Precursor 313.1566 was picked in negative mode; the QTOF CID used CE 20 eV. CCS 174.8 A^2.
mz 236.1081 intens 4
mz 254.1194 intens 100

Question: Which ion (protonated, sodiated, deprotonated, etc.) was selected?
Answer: [M-H]-
Question: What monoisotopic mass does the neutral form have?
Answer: 314.1630
Question: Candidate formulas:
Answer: C18H22N2O3 (+2.7 ppm), C12H27ClN2O5 (+9.6 ppm), C15H23F5O (-9.6 ppm); 35 CHNOPSFCl formulas within 10 ppm
Question: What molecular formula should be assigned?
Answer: C18H22N2O3
Question: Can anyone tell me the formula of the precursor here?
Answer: C18H21N2O3-
Question: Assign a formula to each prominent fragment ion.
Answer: 254.1194 C16H16NO2-, 236.1081 C16H14NO-
Question: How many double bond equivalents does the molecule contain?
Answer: 9
Question: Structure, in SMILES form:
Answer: C1CC=Cc2ccc(C(=O)N3CCCC(O)(CC(N)=O)C3)cc21
